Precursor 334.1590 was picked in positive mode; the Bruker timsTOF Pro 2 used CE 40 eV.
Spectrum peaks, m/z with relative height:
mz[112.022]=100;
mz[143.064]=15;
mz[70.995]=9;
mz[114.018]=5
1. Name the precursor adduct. [M+H]+
2. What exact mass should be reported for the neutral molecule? 333.1511
3. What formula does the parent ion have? C17H24N3O2S+
4. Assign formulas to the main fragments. 143.064 C6H11N2S+; 112.022 C5H6NS+
5. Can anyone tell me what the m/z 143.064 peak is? C6H11N2S+
6. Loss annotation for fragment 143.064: C11H13NO2
7. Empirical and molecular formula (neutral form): C17H23N3O2S
8. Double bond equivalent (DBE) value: 8
9. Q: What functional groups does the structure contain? urea; benzene ring; thiazole
10. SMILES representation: c1(C)nc(CN(C)C(=O)NC(C)COc2ccccc2C)cs1
